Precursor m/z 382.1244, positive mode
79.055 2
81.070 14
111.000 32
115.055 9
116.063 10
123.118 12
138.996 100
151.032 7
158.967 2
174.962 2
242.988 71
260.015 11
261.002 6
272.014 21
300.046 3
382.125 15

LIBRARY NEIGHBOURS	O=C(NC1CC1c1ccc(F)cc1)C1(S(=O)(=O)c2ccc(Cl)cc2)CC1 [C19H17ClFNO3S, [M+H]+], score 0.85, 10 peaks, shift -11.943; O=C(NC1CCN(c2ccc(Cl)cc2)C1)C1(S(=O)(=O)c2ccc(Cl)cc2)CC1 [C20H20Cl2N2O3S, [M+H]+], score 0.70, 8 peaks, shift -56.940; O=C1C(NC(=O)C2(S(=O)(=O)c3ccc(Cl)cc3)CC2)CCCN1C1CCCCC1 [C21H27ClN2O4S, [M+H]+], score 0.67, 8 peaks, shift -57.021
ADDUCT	[M+H]+
CANDIDATE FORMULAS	C19H24ClNO3S (+1.5 ppm), C16H22ClF2NO5 (+4.4 ppm), C14H24ClF4NO2S (+4.9 ppm); 126 CHNOPSFCl formulas within 10 ppm
FORMULA	C19H24ClNO3S
FRAGMENTS	272.014 C11H11ClNO3S+, 242.988 C10H8ClO3S+, 111.000 C6H4Cl+
SMILES	O=C(NC1CC1C1CCCCC1)C1(S(=O)(=O)c2ccc(Cl)cc2)CC1
INSTRUMENT	Bruker timsTOF Pro 2
COLLISION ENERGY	20/40/60 eV combined
CCS	192.9
